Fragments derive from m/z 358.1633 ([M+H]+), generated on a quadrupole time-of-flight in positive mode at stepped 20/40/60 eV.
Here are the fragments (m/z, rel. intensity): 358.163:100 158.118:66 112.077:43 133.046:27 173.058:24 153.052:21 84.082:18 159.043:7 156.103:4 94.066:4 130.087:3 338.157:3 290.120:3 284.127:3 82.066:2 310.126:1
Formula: C18H22F3NO3
Smiles: CCOC(=O)C1CCN(C(=O)CCc2cccc(C(F)(F)F)c2)CC1
